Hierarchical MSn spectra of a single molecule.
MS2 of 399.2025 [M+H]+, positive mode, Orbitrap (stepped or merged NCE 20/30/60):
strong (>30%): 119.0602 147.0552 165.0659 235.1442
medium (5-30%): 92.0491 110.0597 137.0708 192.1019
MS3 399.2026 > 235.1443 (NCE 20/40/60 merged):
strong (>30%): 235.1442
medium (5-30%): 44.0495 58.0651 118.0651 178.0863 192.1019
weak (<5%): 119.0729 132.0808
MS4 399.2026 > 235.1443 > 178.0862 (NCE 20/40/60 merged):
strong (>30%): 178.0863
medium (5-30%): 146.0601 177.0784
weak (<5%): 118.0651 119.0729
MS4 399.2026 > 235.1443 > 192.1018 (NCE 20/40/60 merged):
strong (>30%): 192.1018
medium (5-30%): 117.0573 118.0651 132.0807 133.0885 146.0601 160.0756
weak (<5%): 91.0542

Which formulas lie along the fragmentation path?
C21H27N4O4+ -(C8H8N2O2)-> C13H19N2O2+ -(C3H7N)-> C10H12NO2+
C21H27N4O4+ -(C8H8N2O2)-> C13H19N2O2+ -(C2H5N)-> C11H14NO2+
FORMULA: C21H26N4O4
SMILES: COC(=O)c1ccc(N2CCN(C(=O)c3cn[nH]c3C3CCCO3)C(C)C2)cc1
